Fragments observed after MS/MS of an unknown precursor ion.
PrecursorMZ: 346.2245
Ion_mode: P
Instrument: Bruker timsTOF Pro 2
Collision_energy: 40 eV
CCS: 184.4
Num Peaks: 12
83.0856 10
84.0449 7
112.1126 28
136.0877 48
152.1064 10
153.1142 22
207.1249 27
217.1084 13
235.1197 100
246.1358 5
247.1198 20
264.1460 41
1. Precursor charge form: [M+H]+
2. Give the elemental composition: C18H27N5O2
3. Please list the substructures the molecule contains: amide, lactam, aniline nitrogen, pyrimidine
4. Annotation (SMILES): C1CCC(N2CC(C(=O)NCc3ccnc(N(C)C)n3)CC2=O)CC1
